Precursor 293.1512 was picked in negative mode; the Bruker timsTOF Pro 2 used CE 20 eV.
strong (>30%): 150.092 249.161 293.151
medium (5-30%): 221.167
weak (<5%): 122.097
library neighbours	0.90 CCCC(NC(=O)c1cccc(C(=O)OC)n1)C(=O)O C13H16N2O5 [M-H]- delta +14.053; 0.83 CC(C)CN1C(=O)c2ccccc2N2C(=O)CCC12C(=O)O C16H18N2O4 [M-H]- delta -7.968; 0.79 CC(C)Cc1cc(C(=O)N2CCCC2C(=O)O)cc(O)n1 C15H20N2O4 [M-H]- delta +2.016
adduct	[M-H]-
neutral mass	294.1580
candidate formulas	C15H22N2O4 (+1.8 ppm), C18H21F3 (-3.6 ppm), C16H23FN2S (+6.4 ppm), C13H19FN6O (-6.7 ppm), C15H25ClF2O (+7.7 ppm); 21 CHNOPSFCl formulas within 10 ppm
formula	C15H22N2O4
fragments	249.161 C14H21N2O2-, 221.167 C13H21N2O-, 150.092 C9H12NO-
rdbe	6
smiles	C(NC(=O)c1cc(O)nc(CC(C)C)c1)(C(=O)O)C(C)C
